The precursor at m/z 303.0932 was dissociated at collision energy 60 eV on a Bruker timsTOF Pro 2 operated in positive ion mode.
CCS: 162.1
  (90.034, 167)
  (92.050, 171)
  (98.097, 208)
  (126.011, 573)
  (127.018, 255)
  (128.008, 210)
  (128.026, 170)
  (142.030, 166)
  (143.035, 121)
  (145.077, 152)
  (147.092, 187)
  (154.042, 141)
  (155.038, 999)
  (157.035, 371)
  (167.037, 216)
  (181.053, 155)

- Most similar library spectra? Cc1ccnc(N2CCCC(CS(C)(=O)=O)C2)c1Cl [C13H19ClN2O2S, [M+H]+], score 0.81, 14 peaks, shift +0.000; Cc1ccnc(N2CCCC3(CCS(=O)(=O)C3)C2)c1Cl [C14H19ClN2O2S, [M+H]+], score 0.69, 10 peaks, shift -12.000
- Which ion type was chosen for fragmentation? [M+H]+
- Formulas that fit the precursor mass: C13H19ClN2O2S (+1.1 ppm), C13H13F3N2O3 (-6.3 ppm), C14H20ClO3P (+6.8 ppm); 53 CHNOPSFCl formulas within 10 ppm
- Proposed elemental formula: C13H19ClN2O2S
- The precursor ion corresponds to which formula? C13H20ClN2O2S+
- Major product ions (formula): 167.037 C8H8ClN2+; 155.038 C7H8ClN2+; 147.092 C9H11N2+; 128.026 C6H7ClN+; 126.011 C6H5ClN+; 98.097 C6H12N+; 92.050 C6H6N+; 90.034 C6H4N+
- Identify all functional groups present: sulfone; pyridine; piperidine; aryl chloride
- Structure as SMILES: Cc1ccnc(N2CCC(CS(C)(=O)=O)CC2)c1Cl
